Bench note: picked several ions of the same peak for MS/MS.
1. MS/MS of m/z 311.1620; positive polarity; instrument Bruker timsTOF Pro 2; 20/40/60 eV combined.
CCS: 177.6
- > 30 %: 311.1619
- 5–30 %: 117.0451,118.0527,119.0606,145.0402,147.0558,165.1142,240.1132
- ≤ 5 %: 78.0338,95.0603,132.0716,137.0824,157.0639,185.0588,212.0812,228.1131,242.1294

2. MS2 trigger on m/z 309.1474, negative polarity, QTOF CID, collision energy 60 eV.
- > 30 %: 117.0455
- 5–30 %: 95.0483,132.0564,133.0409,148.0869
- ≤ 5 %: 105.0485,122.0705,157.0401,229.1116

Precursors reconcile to 310.1547 from 311.1620 as [M+H]+, 310.1547 from 309.1474 as [M-H]-.
{"formula": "C16H18N6O", "fragments": "from the [M+H]+ precursor, 147.0558 C8H7N2O+, 145.0402 C8H5N2O+, 119.0606 C7H7N2+, 118.0527 C7H6N2+, 117.0451 C7H5N2+", "smiles": "n12ccnc1ccc(C(=O)N1CCCCC1c1n[nH]c(C)n1)c2"}
